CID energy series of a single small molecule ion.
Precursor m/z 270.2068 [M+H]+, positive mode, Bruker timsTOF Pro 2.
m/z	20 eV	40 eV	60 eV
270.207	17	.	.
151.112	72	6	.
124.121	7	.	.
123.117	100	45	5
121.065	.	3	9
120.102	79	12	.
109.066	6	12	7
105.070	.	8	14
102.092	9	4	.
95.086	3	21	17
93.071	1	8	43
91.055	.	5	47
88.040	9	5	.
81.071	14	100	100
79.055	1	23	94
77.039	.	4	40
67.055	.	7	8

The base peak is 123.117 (C9H15+) when the collision energy is low and 81.071 (C6H9+) when it is high.
Fragments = 151.112 C10H15O+, 123.117 C9H15+, 120.102 C5H14NO2+, 109.066 C7H9O+, 105.070 C8H9+, 95.086 C7H11+, 93.071 C7H9+, 91.055 C7H7+
Formula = C15H27NO3
Smiles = COCC(O)CN(C)C(=O)C1C(C=C(C)C)C1(C)C
Name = N-(2-hydroxy-3-methoxypropyl)-N,2,2-trimethyl-3-(2-methylprop-1-en-1-yl)cyclopropane-1-carboxamide
